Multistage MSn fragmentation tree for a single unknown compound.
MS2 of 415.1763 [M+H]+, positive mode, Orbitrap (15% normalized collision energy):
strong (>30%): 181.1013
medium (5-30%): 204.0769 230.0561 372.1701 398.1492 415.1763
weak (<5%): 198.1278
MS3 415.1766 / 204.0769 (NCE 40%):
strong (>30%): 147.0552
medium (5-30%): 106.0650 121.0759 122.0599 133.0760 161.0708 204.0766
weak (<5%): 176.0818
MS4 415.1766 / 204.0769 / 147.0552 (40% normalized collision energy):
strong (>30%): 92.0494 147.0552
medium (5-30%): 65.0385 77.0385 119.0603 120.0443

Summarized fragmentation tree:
C24H23N4O3+, minus C14H13NO gives C10H10N3O2+, minus C2H3NO gives C8H7N2O+
1. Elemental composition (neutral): C24H22N4O3
2. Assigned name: 1-[3-(2,5-dioxoimidazolidin-1-yl)phenyl]-3-({4'-methyl-[1,1'-biphenyl]-3-yl}methyl)urea
3. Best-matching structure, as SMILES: Cc1ccc(-c2cccc(CNC(=O)Nc3cccc(N4C(=O)CNC4=O)c3)c2)cc1
